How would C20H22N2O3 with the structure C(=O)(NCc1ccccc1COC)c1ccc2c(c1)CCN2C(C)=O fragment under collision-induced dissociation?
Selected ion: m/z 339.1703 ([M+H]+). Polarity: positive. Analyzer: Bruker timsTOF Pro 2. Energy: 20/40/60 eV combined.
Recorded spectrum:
91.0550(4) C7H7+; 105.0705(3) C8H9+; 117.0578(5) C8H7N+; 118.0657(30) C8H8N+; 146.0607(100) C9H8NO+; 188.0712(97) C11H10NO2+; 307.1448(20) C19H19N2O2+
Ion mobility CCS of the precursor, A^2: 186.0
